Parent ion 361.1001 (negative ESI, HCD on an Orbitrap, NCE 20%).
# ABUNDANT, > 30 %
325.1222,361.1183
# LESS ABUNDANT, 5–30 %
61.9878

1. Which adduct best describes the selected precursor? [M+Cl]-
2. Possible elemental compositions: C13H16F2N6O2 (+1.3 ppm), C15H22N2O4S (+2.1 ppm), C11H21F2N4O3P (-3.8 ppm); 28 CHNOPSFCl formulas within 5 ppm
3. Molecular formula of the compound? C15H22N2O4S
4. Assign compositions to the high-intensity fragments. 325.1222 C15H21N2O4S-
5. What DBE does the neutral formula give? 6
6. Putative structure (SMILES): Cc1cc(C(=O)NC2CCCOCC2)cc(S(N)(=O)=O)c1C
